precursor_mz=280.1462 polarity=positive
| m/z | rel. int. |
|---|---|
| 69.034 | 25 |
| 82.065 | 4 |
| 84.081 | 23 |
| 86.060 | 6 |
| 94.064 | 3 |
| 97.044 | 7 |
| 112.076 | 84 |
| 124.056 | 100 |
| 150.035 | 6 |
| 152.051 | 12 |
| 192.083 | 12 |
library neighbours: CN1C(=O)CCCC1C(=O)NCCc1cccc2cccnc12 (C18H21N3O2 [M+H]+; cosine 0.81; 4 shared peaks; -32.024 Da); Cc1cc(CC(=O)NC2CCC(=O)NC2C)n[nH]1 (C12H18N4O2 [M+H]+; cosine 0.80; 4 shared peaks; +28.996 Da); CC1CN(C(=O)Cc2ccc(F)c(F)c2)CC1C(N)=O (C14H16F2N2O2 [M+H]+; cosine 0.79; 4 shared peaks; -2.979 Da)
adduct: [M+H]+
candidate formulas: C14H18FN3O2 (+2.2 ppm), C12H23FNO3P (-3.7 ppm), C17H17N3O (+6.3 ppm), C9H18F5N3O (+6.9 ppm), C7H15F2N9O (+7.7 ppm); 14 CHNOPSFCl formulas within 10 ppm
formula: C14H18FN3O2
smiles: CC1NCCC1C(=O)NC(C(N)=O)c1ccc(F)cc1
instrument: Bruker timsTOF Pro 2
collision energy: 40 eV
ccs: 167.4
